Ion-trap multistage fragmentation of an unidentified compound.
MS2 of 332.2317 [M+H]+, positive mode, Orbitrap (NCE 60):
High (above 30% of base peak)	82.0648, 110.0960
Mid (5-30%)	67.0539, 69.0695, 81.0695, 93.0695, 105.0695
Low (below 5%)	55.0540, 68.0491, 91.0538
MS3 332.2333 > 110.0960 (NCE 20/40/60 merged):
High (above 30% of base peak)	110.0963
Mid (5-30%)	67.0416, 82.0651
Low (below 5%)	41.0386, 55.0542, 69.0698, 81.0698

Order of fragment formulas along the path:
C19H30N3O2+ -(C12H18N2O2)-> C7H12N+
formula: C19H29N3O2
smiles: CCOCc1ccc(CNC(=O)CNC2CCNC23CCC3)cc1
